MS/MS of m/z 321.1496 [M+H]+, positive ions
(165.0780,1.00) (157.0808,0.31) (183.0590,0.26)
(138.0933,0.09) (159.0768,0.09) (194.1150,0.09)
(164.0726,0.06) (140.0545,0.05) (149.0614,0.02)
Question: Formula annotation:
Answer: C14H20N6OS
Question: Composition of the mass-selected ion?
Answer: C14H21N6OS+
Question: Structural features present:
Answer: urea, thiazole, pyrimidine
Question: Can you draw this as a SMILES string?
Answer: Cc1csc(C(C)CNC(=O)Nc2cnc(N(C)C)nc2)n1
Question: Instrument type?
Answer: Bruker timsTOF Pro 2
Question: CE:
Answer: 20 eV
Question: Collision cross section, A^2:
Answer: 175.6
